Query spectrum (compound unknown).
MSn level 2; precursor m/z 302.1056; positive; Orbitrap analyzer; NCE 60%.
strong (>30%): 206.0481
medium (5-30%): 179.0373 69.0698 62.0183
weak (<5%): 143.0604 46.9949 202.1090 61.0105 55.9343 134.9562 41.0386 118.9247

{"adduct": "[M+H]+", "formula": "C16H16ClN3O", "name": "N-[2-(3-chlorophenyl)pyrimidin-5-yl]cyclopentanecarboxamide", "smiles": "c1c(Cl)cccc1-c1ncc(NC(=O)C2CCCC2)cn1"}
